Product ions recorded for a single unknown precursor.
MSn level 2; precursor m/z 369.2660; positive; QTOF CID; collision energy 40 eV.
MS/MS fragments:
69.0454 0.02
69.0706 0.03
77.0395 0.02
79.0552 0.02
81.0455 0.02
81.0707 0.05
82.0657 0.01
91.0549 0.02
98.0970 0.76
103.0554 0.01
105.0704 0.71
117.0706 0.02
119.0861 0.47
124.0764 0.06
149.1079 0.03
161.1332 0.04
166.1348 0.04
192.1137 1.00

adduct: [M+H]+
neutral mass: 368.2576
precursor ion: C22H33N4O+
diagnostic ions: 91.0549 = benzyl/tropylium
formula: C22H32N4O
rdbe: 9
smiles: Cc1cccc(C(NC(=O)N2CCC(Cn3cccn3)CC2)C(C)(C)C)c1
